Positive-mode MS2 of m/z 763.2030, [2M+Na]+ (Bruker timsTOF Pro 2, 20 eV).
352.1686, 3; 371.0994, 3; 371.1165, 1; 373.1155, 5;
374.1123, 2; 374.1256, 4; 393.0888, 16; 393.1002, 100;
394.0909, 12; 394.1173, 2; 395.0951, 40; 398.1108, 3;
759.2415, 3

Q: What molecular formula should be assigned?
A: C20H19ClN2O3
